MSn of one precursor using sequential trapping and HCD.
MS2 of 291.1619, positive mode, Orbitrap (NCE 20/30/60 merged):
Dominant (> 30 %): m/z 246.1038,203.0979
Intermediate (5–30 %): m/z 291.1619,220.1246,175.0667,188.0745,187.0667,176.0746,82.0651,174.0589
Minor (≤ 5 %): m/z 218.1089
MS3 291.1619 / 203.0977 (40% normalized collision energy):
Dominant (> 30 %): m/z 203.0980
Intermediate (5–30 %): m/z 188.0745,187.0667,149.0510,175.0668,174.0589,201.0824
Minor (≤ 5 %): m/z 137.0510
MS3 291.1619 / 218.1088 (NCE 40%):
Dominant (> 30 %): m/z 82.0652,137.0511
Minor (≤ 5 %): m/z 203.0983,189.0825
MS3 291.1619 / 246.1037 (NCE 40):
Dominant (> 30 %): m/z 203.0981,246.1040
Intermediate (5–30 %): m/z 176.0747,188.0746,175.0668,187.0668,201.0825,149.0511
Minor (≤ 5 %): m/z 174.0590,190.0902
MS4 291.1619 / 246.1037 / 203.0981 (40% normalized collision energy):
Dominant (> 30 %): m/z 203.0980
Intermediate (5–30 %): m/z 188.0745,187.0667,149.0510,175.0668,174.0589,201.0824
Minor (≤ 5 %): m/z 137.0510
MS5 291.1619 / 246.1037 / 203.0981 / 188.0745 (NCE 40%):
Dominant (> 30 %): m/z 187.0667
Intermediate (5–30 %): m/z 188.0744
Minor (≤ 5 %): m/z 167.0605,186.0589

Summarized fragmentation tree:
C15H20FN4O+, minus C3H8N2O gives C12H12FN2+
C15H20FN4O+, minus C3H7NO gives C12H13FN3+
C15H20FN4O+, minus C2H7N gives C13H13FN3O+, minus CHNO gives C12H12FN2+, minus CH3 gives C11H9FN2+
Ionization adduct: [M+H]+. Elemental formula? C15H19FN4O. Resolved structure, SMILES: c1cc(F)c2nc(C3CCN(C(=O)NCC)CC3)[nH]c2c1.
